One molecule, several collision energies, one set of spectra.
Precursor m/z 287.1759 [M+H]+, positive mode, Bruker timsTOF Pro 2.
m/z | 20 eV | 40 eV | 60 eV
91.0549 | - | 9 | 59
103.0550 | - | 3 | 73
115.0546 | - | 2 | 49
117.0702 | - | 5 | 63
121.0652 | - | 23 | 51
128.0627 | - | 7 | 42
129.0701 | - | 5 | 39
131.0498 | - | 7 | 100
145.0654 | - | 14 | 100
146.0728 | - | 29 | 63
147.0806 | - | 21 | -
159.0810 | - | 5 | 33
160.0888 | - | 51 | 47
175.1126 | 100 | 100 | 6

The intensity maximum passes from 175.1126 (C12H15O+) at low energy to 145.0654 (C10H9O+) at high energy.
Formula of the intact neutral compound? C17H22N2O2
Compound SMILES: COc1ccc2c(c1)CCCC2CNC(=O)C(C)(C)C#N
So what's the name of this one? 2-cyano-N-[(6-methoxy-1,2,3,4-tetrahydronaphthalen-1-yl)methyl]-2,2-dimethylacetamide
